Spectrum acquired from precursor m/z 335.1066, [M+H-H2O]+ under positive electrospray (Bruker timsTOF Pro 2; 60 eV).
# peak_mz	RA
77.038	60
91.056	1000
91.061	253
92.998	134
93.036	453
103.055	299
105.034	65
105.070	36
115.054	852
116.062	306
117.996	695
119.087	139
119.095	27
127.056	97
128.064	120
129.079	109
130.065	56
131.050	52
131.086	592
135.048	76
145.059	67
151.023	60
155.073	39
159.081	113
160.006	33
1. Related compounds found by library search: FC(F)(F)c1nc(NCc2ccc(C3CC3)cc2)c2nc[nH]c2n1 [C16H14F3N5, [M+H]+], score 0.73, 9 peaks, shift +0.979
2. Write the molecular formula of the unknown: C16H20N2O5S
3. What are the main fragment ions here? 117.996 C3H4NO2S+, 115.054 C9H7+, 91.056 C7H7+
4. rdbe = 8
5. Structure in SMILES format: Cc1ccc(CC(CNS(=O)(=O)c2c(C)noc2C)C(=O)O)cc1
